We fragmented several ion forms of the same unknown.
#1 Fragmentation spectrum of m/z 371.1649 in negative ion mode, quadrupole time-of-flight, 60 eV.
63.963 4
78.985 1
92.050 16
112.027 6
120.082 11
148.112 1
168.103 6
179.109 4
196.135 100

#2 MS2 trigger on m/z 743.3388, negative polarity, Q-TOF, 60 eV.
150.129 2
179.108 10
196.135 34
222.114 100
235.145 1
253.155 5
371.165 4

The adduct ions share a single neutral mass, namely 372.1722 from 371.1649 as [M-H]-; 372.1730 from 743.3388 as [2M-H]-.
formula: C17H28N2O5S
fragments: from the [M-H]- precursor, 196.135 C11H18NO2-, 168.103 C9H14NO2-, 120.082 C8H10N-, 92.050 C6H6N-, 63.963 O2S-
name: 3,3-dicyclobutyl-2-{[(1,1-dioxo-1lambda6-thiolan-3-yl)(methyl)carbamoyl]amino}propanoic acid
smiles: CN(C(=O)NC(C(=O)O)C(C1CCC1)C1CCC1)C1CCS(=O)(=O)C1
